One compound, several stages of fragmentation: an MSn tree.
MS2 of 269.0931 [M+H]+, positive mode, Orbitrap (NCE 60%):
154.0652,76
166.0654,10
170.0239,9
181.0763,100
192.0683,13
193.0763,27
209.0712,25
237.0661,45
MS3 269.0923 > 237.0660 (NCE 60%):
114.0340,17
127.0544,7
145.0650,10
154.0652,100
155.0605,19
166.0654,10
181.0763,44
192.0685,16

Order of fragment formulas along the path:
C15H13N2O3+ -(CH4O)-> C14H9N2O2+
1. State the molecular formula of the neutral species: C15H12N2O3
2. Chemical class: Isoquinolines and derivatives / Isoquinolones and derivatives
3. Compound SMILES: COC(=O)c1[nH]c(=O)c2ccccc2c1-c1ccc[nH]1
